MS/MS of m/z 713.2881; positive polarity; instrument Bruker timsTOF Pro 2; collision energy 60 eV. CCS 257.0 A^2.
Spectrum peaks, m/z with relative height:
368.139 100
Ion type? [2M+Na]+
Suggest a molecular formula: C18H20FN3O3
Rings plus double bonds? 10
